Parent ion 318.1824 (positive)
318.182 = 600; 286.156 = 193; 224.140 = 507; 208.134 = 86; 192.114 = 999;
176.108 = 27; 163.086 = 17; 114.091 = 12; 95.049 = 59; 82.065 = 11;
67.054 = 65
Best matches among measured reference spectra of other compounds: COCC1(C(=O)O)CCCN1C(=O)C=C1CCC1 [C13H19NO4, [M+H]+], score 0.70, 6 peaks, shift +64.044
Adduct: [M+H]+
Neutral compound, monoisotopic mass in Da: 317.1739
Possible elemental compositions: C14H24FN3O4 (+0.1 ppm), C17H23N3O3 (+3.7 ppm), C22H23NO (-9.0 ppm); 24 CHNOPSFCl formulas within 10 ppm
Based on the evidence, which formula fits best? C17H23N3O3
Write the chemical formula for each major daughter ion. 286.156 C16H20N3O2+; 224.140 C11H18N3O2+; 208.134 C12H18NO2+; 192.114 C10H14N3O+; 95.049 C6H7O+; 67.054 C5H7+
What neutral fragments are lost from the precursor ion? CH4O (methanol) to 286.156
Molecule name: 1-(cyclopent-3-ene-1-carbonyl)-4-(3-cyclopropyl-1,2,4-oxadiazol-5-yl)-4-methoxypiperidine
Write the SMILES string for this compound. C1(C(=O)N2CCC(OC)(c3nc(C4CC4)no3)CC2)CC=CC1
Instrument: Bruker timsTOF Pro 2
Collision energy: 20 eV
Collision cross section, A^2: 180.3
